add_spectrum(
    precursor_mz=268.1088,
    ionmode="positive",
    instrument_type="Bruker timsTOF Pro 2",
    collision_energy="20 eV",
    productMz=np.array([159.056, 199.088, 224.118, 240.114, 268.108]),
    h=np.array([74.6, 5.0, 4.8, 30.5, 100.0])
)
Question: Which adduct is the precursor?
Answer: [M+H-NH3]+
Question: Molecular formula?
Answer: C15H16N4O2
Question: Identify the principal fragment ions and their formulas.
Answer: 240.114 C14H14N3O+, 224.118 C14H14N3+, 199.088 C12H11N2O+, 159.056 C9H7N2O+
Question: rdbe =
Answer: 10
Question: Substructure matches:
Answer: amide; benzene ring; pyrrolidine; pyrazole
Question: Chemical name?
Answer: 2-(1-methyl-1H-indazole-3-carbonyl)-2-azabicyclo[2.1.1]hexane-1-carboxamide
Question: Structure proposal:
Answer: Cn1nc(C(=O)N2CC3CC2(C(N)=O)C3)c2ccccc21
